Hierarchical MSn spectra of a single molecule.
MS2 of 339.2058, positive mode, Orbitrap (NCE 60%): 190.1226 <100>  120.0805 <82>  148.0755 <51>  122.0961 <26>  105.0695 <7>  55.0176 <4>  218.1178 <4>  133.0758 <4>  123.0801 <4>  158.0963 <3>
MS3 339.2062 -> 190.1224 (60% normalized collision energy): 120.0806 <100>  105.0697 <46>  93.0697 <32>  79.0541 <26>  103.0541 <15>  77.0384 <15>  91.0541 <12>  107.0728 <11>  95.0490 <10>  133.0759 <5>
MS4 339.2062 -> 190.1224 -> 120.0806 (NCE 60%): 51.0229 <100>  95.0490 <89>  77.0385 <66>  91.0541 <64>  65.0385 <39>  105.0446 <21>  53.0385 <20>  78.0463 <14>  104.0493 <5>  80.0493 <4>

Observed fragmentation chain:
C21H27N2O2+ -(C9H11NO)-> C12H16NO+ -(C4H6O)-> C8H10N+
1. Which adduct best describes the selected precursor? [M+H]+
2. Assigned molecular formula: C21H26N2O2
3. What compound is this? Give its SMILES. Cc1ccc(NC(=O)CCCC(=O)Nc2ccc(C)c(C)c2)cc1C
4. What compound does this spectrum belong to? N,N'-bis(3,4-dimethylphenyl)pentanediamide
